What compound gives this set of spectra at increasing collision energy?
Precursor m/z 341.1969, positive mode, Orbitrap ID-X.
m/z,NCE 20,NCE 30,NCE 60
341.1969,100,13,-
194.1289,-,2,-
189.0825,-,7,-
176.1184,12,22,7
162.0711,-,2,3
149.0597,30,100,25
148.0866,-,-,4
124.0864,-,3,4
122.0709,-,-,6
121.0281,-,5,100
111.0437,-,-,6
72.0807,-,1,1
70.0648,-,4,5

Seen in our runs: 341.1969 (C19H25N4O2+) tops the low-energy scan, 121.0281 (C7H5O2+) tops the high-energy scan.
Which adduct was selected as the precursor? [M+H]+
Formula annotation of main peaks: 176.1184 C10H14N3+, 149.0597 C9H9O2+, 121.0281 C7H5O2+
Composition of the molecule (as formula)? C19H24N4O2
Canonical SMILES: CCOc1ccc(C(=O)NC2CCCN(c3ccc(C)nn3)C2)cc1
